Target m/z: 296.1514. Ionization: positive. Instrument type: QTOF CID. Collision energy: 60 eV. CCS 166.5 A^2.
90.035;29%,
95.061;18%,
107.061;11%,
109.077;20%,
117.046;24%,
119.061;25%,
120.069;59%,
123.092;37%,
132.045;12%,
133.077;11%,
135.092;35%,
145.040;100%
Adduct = [M+H]+
Formula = C16H17N5O
Precursor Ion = C16H18N5O+
Rdbe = 11
Name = 2-[3-(1-methyl-1H-imidazol-2-yl)pyrrolidin-1-yl]-3,4-dihydroquinazolin-4-one
Smiles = Cn1ccnc1C1CCN(c2nc3ccccc3c(=O)[nH]2)C1
